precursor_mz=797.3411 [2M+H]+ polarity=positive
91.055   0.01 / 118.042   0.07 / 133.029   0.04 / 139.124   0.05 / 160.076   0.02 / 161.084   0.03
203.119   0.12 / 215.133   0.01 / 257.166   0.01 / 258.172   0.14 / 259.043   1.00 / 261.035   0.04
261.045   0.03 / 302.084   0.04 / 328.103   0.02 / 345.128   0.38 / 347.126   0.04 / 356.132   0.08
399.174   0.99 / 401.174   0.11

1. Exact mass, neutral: 398.1664
2. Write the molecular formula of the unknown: C22H26N2O3S
3. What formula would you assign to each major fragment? 356.132 C20H22NO3S+; 259.043 C14H11O3S+; 203.119 C12H15N2O+; 139.124 C8H15N2+
4. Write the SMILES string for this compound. O=C(c1ccc(CS(=O)(=O)c2ccccc2)cc1)N1CCN(CC2CC2)CC1
5. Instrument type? Bruker timsTOF Pro 2
6. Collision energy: 60 eV
7. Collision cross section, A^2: 289.1
